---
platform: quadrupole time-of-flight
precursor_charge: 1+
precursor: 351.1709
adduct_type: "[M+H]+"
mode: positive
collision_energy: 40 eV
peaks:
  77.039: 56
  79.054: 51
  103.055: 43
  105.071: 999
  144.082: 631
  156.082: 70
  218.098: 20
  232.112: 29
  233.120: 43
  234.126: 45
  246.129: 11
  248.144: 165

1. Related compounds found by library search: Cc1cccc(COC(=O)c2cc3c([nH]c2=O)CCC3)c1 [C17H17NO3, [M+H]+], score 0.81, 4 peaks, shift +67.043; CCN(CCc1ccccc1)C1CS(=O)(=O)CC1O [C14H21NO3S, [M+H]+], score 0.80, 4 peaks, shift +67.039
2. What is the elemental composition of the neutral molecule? C21H22N2O3
3. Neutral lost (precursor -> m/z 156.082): C10H13NO3
4. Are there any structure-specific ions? 77.039 = phenyl
5. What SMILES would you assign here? c1(C)cccc2[nH]cc(CC(=O)N(CC(=O)O)Cc3ccccc3C)c12
